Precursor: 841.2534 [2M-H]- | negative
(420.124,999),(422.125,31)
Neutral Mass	421.1308
Formula	C19H23N3O6S
Precursor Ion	C38H45N6O12S2-
Instrument	Bruker timsTOF Pro 2
Collision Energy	40 eV
Ccs	279.6
